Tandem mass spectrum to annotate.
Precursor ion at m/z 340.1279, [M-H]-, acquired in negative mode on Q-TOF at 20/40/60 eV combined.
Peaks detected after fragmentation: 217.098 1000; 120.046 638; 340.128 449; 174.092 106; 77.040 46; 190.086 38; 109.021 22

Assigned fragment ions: 174.092 C11H12NO-, 120.046 C7H6NO-, 77.040 C6H5-. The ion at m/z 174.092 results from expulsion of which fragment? C5H5F3N2O. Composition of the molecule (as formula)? C16H18F3N3O2. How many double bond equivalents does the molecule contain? 8. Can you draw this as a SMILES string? CC(C)C(NC(=O)c1ccccc1)c1nc(CCC(F)(F)F)no1.
